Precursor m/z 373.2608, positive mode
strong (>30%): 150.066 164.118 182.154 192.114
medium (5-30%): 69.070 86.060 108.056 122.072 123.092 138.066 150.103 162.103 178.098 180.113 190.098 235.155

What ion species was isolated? [M+H]+
neutral_monoisotopic_mass: 372.2525
Assigned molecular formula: C21H32N4O2
Note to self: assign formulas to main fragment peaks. 192.114 C10H14N3O+, 182.154 C11H20NO+, 164.118 C9H14N3+, 150.066 C7H8N3O+, 108.056 C5H6N3+
Compound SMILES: O=C(CC1CCCCCC1)N1CCOC(c2ccnc(N3CCCC3)n2)C1
MS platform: Bruker timsTOF Pro 2
Collision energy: 60 eV
Collision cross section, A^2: 192.5
